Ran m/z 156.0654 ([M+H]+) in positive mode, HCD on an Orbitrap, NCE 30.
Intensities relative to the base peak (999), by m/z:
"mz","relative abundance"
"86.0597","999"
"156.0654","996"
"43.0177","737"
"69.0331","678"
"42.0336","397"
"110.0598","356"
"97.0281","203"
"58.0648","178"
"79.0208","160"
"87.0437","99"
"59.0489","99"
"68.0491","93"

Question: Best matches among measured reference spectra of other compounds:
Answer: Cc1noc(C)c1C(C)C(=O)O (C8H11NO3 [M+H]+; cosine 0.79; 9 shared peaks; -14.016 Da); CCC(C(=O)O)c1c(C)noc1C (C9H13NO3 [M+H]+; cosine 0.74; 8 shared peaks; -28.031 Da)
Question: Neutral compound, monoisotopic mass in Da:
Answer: 155.0582
Question: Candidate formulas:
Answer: C5H11F2NS (+0.6 ppm), C7H9NO3 (-0.8 ppm)
Question: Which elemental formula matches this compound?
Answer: C7H9NO3
Question: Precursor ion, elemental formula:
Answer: C7H10NO3+
Question: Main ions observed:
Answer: 110.0598 C6H8NO+; 68.0491 C4H6N+; 43.0177 C2H3O+
Question: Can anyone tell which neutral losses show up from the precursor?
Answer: CH2O2 (formic acid (or H2O + CO)) to 110.0598
Question: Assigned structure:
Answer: Cc1noc(C)c1CC(=O)O
